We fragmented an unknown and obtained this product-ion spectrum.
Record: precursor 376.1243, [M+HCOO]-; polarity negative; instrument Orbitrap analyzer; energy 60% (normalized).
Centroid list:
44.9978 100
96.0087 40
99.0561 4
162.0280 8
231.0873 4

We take [M+HCOO]-, so the intact neutral weighs 376.1243 - 44.9982 = 331.1261 Da.
25 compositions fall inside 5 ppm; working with C13H16F3N5O2 (+1.5 ppm; RDBE 7).
Product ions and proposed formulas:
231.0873 C9H10F3N4-, loss of C5H7NO4
162.0280 C5H3F3N3-, loss of C9H14N2O4
99.0561 C4H7N2O-, loss of C10H10F3N3O3
96.0087 C4H2NO2-, loss of C10H15F3N4O2
Assign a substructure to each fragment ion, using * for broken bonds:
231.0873 *N1CCN(c2cc(C(F)(F)F)ncn2)CC1
162.0280 *N(*)c1cc(C(F)(F)F)ncn1
Assigned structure CC(=O)NCC(=O)N1CCN(c2cc(C(F)(F)F)ncn2)CC1; molecular formula C13H16F3N5O2.
